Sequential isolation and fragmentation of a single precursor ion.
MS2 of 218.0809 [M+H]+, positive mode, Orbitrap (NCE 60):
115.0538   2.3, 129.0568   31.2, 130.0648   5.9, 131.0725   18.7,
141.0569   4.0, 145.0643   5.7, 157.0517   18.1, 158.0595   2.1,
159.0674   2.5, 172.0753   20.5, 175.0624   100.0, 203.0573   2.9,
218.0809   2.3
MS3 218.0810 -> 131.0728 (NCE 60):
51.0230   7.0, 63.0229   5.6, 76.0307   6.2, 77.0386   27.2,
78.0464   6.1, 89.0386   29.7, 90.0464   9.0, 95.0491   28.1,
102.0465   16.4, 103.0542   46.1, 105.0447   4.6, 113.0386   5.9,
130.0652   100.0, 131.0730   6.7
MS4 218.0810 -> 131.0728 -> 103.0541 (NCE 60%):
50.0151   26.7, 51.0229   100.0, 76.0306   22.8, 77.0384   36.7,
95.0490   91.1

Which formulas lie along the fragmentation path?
C12H12NO3+ -(C3H3O3)-> C9H9N+ -(CH2N)-> C8H7+
FORMULA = C12H11NO3
SMILES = COc1ccc2cc(C(=O)O)c(C)nc2c1
